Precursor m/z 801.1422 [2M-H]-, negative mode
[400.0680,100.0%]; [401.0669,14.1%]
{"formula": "C17H15ClF3N3O3", "instrument": "Bruker timsTOF Pro 2", "collision_energy": "40 eV", "ccs": "260.3"}
